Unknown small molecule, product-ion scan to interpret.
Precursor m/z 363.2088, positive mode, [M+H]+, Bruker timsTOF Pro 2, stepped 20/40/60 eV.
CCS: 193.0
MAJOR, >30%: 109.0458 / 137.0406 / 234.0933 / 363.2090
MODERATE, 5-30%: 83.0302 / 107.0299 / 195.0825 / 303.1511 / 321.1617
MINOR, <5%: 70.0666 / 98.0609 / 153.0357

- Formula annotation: C20H27FN2O3
- What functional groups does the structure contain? amide; benzene ring; pyrrolidine; aryl fluoride
- Give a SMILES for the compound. CC(C)OCc1cc(C(=O)N2CCC(C(=O)N3CCCC3)C2)ccc1F
